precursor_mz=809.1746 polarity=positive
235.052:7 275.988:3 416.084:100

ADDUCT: [2M+Na]+
FORMULA: C16H19N5O3S2
INSTRUMENT: Bruker timsTOF Pro 2
COLLISION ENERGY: 20/40/60 eV combined
CCS: 285.8
